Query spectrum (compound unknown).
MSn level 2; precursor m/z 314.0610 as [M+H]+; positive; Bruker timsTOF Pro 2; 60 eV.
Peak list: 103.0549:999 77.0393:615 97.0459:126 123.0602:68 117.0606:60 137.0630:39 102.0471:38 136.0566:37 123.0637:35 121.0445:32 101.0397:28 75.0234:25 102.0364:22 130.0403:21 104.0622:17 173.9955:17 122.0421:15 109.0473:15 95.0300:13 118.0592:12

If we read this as [M+H]+, the neutral should be 314.0610 - 1.0073 = 313.0537 Da.
Only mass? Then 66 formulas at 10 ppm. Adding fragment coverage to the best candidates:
C12H12FN3O4S +1.5 ppm, 100%
C9H13F2N3O5S -2.2 ppm, 99%
C10H14F3N3OS2 +2.2 ppm, 99%
C15H11F4NS -3.5 ppm, 99%
C10H17FNO5PS -3.8 ppm, 99%
Fragment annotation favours C12H12FN3O4S, with a +1.5 ppm error and RDBE of 8.
My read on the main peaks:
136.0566 C8H7FN+, loss of C4H6N2O4S
123.0602 C8H8F+, loss of C4H5N3O4S
121.0445 C8H6F+, loss of C4H7N3O4S
97.0459 C6H6F+, loss of C6H7N3O4S
Rough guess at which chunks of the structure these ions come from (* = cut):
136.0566 *NCCc1ccccc1F
123.0602 *CCc1ccccc1F
121.0445 *CCc1ccccc1F
97.0459 *c1ccccc1F
Everything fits O=C(O)c1cn[nH]c1S(=O)(=O)NCCc1ccccc1F, a C12H12FN3O4S molecule.
